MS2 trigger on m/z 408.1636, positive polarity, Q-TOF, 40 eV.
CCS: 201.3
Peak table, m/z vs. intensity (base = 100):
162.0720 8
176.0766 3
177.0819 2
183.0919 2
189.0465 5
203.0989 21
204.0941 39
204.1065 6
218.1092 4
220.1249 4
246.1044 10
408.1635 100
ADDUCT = [M+H]+
FORMULA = C22H19F2N5O
SMILES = Cc1nccn1-c1ccc(C(C)NC(=O)c2c[nH]nc2-c2ccccc2F)cc1F
NAME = N-{1-[3-fluoro-4-(2-methyl-1H-imidazol-1-yl)phenyl]ethyl}-3-(2-fluorophenyl)-1H-pyrazole-4-carboxamide
